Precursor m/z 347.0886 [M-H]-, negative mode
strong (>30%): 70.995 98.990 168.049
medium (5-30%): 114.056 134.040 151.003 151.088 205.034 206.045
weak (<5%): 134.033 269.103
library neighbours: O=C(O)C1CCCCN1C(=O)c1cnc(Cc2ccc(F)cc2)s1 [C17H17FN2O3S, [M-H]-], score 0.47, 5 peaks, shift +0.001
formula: C17H17FN2O3S
precursor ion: C17H16FN2O3S-
rdbe: 10
smiles: Cc1nc(Cc2ccc(F)cc2)sc1C(=O)N1CCCC1C(=O)O
instrument: Bruker timsTOF Pro 2
collision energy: 40 eV
ccs: 189.9
